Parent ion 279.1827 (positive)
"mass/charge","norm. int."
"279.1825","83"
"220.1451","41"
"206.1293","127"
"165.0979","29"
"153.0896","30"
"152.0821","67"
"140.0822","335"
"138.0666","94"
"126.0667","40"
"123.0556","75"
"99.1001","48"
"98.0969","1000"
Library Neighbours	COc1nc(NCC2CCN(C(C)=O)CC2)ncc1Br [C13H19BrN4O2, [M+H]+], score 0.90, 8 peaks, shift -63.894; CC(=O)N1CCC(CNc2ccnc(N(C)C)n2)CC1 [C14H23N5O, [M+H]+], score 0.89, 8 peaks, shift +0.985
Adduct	[M+H]+
Candidate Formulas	C12H27N2O3P (-1.8 ppm), C14H22N4O2 (+4.1 ppm), C14H30OS2 (+5.8 ppm); 9 CHNOPSFCl formulas within 10 ppm
Formula	C14H22N4O2
Rdbe	6
Smiles	COc1nc(C)cc(NCC2CCN(C(C)=O)CC2)n1
Name	1-(4-{[(2-methoxy-6-methylpyrimidin-4-yl)amino]methyl}piperidin-1-yl)ethan-1-one
Instrument	Bruker timsTOF Pro 2
Collision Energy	40 eV
